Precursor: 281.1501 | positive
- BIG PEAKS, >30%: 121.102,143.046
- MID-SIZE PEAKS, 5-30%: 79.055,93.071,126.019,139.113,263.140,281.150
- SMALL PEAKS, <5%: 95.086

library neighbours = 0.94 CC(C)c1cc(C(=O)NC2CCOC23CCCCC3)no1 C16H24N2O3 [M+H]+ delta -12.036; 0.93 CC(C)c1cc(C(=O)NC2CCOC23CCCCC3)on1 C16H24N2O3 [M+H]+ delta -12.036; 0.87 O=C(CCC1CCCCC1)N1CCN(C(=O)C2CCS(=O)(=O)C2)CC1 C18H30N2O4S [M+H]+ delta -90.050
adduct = [M+H]+
candidate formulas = C14H20N2O4 (+1.8 ppm), C12H22F2N2OS (+2.6 ppm), C17H19F3 (-3.8 ppm), C13H25ClO4 (-4.7 ppm), C12H17FN6O (-7.0 ppm); 18 CHNOPSFCl formulas within 10 ppm
formula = C14H20N2O4
fragments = 143.046 C5H7N2O3+; 139.113 C9H15O+; 121.102 C9H13+; 93.071 C7H9+; 79.055 C6H7+
rdbe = 6
smiles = O=C(NC1CCOC12CCCCC2)c1cc(CO)on1
instrument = Bruker timsTOF Pro 2
collision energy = 20 eV
ccs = 164.8
